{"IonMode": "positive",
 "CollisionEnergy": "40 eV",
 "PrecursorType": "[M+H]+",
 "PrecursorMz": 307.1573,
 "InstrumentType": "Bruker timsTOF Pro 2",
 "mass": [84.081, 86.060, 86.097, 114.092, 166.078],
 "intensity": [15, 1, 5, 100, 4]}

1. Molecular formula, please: C15H19FN4O2
2. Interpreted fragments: 166.078 C8H9FN3+, 114.092 C6H12NO+, 86.097 C5H12N+, 84.081 C5H10N+
3. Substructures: amide; tertiary amine; benzene ring; morpholine; imidazole; aryl fluoride
4. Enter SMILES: CCN1CCOCC1C(=O)Nc1nc2cc(F)ccc2n1C
